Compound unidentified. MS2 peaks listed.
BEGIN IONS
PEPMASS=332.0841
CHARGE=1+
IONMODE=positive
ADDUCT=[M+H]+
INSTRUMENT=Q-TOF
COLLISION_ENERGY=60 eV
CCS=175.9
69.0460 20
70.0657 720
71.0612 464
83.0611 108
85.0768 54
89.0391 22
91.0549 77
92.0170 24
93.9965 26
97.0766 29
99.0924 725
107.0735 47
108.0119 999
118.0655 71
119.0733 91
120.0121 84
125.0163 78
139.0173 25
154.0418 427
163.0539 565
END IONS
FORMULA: C13H18ClN3O3S
GROUPS: amide; sulfonamide; benzene ring; aryl chloride
SMILES: Cc1ccc(NC(=O)CN2CCCN(C)S2(=O)=O)cc1Cl
NAME: N-(3-chloro-4-methylphenyl)-2-(6-methyl-1,1-dioxo-1lambda6,2,6-thiadiazinan-2-yl)acetamide
